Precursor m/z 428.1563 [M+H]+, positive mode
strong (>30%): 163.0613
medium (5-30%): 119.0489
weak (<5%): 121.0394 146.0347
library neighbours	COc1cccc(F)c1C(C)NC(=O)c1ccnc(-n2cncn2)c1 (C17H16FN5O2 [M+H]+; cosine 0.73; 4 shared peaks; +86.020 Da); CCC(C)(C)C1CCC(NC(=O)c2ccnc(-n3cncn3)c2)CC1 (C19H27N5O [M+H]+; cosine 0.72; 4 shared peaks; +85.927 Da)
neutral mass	427.1492
formula	C20H21N5O6
smiles	N(C(=O)c1ccc(CCc2c[nH]c3[nH]c(N)nc(=O)c23)cc1)C(CCC(=O)O)C(=O)O
instrument	Orbitrap ID-X
collision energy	60% (normalized)
